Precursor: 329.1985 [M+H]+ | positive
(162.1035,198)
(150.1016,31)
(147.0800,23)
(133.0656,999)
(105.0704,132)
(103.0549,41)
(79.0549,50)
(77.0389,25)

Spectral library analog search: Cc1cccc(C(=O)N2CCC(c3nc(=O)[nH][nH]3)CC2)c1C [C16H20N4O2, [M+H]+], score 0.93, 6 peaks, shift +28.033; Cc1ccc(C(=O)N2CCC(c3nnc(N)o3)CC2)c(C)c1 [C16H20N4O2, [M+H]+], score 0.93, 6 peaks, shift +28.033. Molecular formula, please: C18H24N4O2. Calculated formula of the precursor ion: C18H25N4O2+. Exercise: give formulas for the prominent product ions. 162.1035 C9H12N3+; 133.0656 C9H9O+; 105.0704 C8H9+; 103.0549 C8H7+; 79.0549 C6H7+. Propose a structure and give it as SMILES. CCc1ccc(C(=O)NCC2CC(c3nnc(C)[nH]3)CC2O)cc1. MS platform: Bruker timsTOF Pro 2. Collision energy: 40 eV. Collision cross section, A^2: 185.0.
